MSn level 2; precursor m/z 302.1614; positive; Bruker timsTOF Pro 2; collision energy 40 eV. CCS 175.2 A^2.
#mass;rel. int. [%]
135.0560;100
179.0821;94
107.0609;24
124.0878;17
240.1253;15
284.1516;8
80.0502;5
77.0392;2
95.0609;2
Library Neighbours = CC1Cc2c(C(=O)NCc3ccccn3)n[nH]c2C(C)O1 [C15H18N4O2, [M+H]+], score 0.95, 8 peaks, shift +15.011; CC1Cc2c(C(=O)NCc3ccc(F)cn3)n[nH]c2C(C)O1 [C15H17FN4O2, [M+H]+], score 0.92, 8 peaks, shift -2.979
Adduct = [M+H]+
Candidate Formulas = C7H21ClFN9O (-0.1 ppm), C15H19N5O2 (+0.8 ppm), C11H24FNO7 (+1.5 ppm), C12H23ClF3N3 (+2.9 ppm); 23 CHNOPSFCl formulas within 10 ppm
Formula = C15H19N5O2
Neutral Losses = H2O (water) to 284.1516
Smiles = Cc1cnc(CNC(=O)c2n[nH]c3c2CC(C)OC3C)nc1
